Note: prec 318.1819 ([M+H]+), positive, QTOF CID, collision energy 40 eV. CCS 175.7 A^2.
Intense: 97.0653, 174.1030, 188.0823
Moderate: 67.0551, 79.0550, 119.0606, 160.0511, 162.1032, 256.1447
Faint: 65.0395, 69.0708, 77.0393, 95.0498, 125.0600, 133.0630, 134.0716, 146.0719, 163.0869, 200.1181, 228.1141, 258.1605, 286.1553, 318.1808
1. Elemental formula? C17H23N3O3
2. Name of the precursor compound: N-(1-ethyl-1H-1,3-benzodiazol-2-yl)-4-(methoxymethyl)oxane-4-carboxamide
3. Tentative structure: CCn1c(NC(=O)C2(COC)CCOCC2)nc2ccccc21
